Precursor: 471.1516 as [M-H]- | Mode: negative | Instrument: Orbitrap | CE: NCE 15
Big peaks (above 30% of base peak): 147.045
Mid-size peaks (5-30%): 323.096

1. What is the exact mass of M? 472.1581
2. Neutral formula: C21H28O12
3. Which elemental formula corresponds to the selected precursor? C21H27O12-
4. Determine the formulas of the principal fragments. 147.045 C9H7O2-
5. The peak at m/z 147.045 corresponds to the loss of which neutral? C12H20O10
6. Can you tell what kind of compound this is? Cinnamic acids and derivatives / Cinnamic acid esters
7. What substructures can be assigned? ester; alcohol; glycoside; benzene ring
8. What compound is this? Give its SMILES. O=C(C=Cc1ccccc1)OC1C(CO)OC(CO)(OC2OC(CO)C(O)C(O)C2O)C1O
